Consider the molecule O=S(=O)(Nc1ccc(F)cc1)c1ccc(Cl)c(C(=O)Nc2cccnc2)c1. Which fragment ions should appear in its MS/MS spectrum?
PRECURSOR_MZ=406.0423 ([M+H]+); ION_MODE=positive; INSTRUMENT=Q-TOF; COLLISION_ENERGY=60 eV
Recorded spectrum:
95.0605 31 C5H7N2+
96.0446 41
111.0483 79
137.9873 25
169.0767 35
232.0404 100
233.0394 21
Ion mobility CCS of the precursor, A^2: 194.6
